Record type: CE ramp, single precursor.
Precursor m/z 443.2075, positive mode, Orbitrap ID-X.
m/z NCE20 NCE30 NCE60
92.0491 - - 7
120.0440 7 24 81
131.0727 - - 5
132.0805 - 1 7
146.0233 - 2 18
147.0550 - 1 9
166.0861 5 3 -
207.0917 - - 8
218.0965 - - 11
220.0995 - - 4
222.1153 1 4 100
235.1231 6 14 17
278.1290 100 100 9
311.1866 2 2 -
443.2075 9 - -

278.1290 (C17H16N3O+) is most intense at low collision energy but is overtaken by 222.1153 (C15H14N2+) at high collision energy.
adduct	[M+H]+
fragments	278.1290 C17H16N3O+; 235.1231 C16H15N2+; 222.1153 C15H14N2+; 218.0965 C16H12N+; 146.0233 C8H4NO2+; 120.0440 C7H6NO+
formula	C26H26N4O3
smiles	CCOC(=O)c1ccccc1NC(=O)NCC(c1cccnc1)c1cn(C)c2ccccc12
name	ETHYL 2-({[2-(1-METHYL-1H-INDOL-3-YL)-2-(PYRIDIN-3-YL)ETHYL]CARBAMOYL}AMINO)BENZOATE
